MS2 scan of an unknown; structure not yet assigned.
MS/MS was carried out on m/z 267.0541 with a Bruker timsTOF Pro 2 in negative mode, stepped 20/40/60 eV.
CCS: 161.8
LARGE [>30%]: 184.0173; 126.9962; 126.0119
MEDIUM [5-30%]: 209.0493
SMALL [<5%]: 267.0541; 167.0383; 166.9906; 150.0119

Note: [M-H]- assumed; M = 267.0541 + 1.0073 = 268.0614 Da.
Searched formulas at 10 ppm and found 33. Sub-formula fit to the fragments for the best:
C11H13N2O4P +0.3 ppm, 100%
C12H13ClN2O3 -0.3 ppm, 100%
C7H10F2N4O5 -2.0 ppm, 100%
C10H12N4O3S -6.1 ppm, 100%
C8H9ClN8O +9.7 ppm, 100%
C11H13N2O4P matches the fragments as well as C12H13ClN2O3; still, the formula is C12H13ClN2O3 (-0.3 ppm, RDBE 7).
Proposed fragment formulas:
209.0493 C10H10ClN2O-, loss of C2H2O2
184.0173 C8H7ClNO2-, loss of C4H5NO
126.9962 C6H4ClO-, loss of C6H8N2O2
Possible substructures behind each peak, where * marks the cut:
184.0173 *NC(=O)COc1ccc(Cl)cc1
126.9962 *Oc1ccc(Cl)cc1
Candidate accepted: c1cc(OCC(=O)NC2CNC(=O)C2)ccc1Cl, C12H13ClN2O3.
